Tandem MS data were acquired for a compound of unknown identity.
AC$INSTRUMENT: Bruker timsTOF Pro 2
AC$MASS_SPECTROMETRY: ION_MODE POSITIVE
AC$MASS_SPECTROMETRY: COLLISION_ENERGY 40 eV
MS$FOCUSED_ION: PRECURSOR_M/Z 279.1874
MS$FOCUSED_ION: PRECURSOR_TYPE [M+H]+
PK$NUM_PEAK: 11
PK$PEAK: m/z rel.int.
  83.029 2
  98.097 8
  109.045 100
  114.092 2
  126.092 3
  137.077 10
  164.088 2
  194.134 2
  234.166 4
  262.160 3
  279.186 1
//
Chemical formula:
C16H23FN2O
Translate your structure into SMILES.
CC(CN1CC(C(N)=O)CCC1C)c1ccc(F)cc1
